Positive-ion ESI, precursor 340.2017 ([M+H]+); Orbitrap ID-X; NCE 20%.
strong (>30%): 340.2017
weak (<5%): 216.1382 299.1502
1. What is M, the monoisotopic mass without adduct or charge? 339.1947
2. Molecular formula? C20H25N3O2
3. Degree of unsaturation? 10
4. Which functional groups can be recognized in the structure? amide, methoxy, benzene ring, pyridine, piperazine
5. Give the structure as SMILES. COc1cnccc1N1CCN(C(=O)C(C)Cc2ccccc2)CC1
